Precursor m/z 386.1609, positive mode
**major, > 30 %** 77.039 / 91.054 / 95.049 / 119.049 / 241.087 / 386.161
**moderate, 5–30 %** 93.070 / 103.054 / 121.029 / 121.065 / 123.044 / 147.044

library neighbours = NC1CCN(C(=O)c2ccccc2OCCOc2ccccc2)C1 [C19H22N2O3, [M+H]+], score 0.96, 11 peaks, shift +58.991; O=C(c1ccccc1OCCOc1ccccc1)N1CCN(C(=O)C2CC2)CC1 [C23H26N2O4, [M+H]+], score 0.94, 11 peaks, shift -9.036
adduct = [M+H]+
formula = C21H23NO6
fragments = 241.087 C15H13O3+; 95.049 C6H7O+; 91.054 C7H7+
diagnostic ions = 77.039 = phenyl
smiles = C1(CC(=O)O)CN(C(=O)c2ccccc2OCCOc2ccccc2)CCO1
name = 2-{4-[2-(2-phenoxyethoxy)benzoyl]morpholin-2-yl}acetic acid
instrument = Bruker timsTOF Pro 2
collision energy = stepped 20/40/60 eV
ccs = 189.6
